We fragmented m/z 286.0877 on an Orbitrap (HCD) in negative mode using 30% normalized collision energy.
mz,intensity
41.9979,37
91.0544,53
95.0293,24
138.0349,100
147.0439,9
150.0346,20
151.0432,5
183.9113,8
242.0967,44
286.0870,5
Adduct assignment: [M-H]-. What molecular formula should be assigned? C16H14FNO3. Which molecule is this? 2-[(4-fluorophenyl)formamido]-3-phenylpropanoic acid. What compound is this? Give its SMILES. O=C(NC(Cc1ccccc1)C(=O)O)c1ccc(F)cc1.
